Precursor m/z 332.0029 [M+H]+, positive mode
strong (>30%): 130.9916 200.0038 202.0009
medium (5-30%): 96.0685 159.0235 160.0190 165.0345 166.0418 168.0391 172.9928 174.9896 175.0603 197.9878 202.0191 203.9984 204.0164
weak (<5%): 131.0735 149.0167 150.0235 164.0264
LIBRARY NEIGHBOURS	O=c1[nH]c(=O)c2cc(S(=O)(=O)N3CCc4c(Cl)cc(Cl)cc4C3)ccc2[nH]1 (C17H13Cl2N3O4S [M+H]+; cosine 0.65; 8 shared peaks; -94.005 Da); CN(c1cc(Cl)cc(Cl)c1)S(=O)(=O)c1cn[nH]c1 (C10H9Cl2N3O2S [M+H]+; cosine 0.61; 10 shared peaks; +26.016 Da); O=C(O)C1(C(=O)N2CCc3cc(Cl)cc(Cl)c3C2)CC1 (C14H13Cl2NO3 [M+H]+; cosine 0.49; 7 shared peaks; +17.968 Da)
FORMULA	C12H11Cl2N3O2S
FRAGMENTS	202.0191 C9H10Cl2N+, 197.9878 C9H6Cl2N+, 166.0418 C9H9ClN+, 164.0264 C9H7ClN+, 150.0235 C9H7Cl+, 131.0735 C9H9N+, 130.9916 C3H3N2O2S+
SMILES	O=S(=O)(c1c[nH]cn1)N1CCc2cc(Cl)cc(Cl)c2C1
INSTRUMENT	Bruker timsTOF Pro 2
COLLISION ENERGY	40 eV
CCS	168.2
